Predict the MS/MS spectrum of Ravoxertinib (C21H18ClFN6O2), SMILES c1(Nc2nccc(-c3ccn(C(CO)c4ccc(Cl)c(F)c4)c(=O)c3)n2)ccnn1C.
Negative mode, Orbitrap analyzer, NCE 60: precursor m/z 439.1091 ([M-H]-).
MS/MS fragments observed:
Ion m/z, Int., label
41.998, 40, CNO-
67.030, 126, C3H3N2-
94.041, 80, C4H4N3-
106.028, 52, 
118.030, 84, C7H4NO-
121.052, 721, 
194.017, 35, 
224.058, 44, 
237.089, 128, C12H9N6-
238.072, 161, C12H8N5O-
239.093, 92, 
265.083, 1000, C13H9N6O-
266.103, 351, 
267.098, 58, 
366.091, 100, 
379.086, 315, C19H13ClFN6-
